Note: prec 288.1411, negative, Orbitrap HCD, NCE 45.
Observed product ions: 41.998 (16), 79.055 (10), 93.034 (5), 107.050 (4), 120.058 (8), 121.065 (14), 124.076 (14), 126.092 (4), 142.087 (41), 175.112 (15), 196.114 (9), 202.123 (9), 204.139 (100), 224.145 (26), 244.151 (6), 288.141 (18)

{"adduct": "[M-H]-", "formula": "C14H21F2NO3", "smiles": "O=C(O)CC1CCN(C(=O)C2CCC(F)(F)CC2)CC1"}
